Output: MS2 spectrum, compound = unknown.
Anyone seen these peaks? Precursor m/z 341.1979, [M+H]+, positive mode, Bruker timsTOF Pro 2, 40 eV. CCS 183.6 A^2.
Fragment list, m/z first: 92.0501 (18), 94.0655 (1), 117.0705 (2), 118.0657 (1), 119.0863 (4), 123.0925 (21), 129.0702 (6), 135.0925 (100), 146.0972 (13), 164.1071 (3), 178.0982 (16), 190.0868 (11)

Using [M+H]+, the arithmetic 341.1979 - 1.0073 gives 340.1906 Da for M.
10 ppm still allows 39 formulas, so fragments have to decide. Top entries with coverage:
C16H25FN4O3 -1.3 ppm, 100%
C19H24N4O2 +2.1 ppm, 100%
C12H21FN10O +6.6 ppm, 95%
C16H28N4O2S -7.9 ppm, 100%
Parsimony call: C19H24N4O2 (+2.1 ppm, RDBE 10) beats C16H25FN4O3, which covers the fragments equally but needs more heteroatom kinds.
The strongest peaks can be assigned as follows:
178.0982 C9H12N3O+, loss of C10H13NO
146.0972 C10H12N+, loss of C9H13N3O2
135.0925 C8H11N2+, loss of C11H14N2O2
123.0925 C7H11N2+, loss of C12H14N2O2
92.0501 C6H6N+, loss of C13H19N3O2
Substructures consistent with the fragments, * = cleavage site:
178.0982 *C(=O)NCc1cccnc1N(C)C
146.0972 *CC1c2ccccc2CCN1*
135.0925 *Cc1cccnc1N(C)C
123.0925 *c1cccnc1N(C)C
Match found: C19H24N4O2 / CN(C)c1ncccc1CNC(=O)N1CCc2ccccc2C1CO
